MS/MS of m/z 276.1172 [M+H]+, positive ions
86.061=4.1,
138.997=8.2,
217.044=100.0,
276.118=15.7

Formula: C14H17N3OS
Rdbe: 8
Smiles: CCN(C)C(=O)Nc1nc(Cc2ccccc2)cs1
Instrument: Bruker timsTOF Pro 2
Collision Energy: 20 eV
Ccs: 164.7
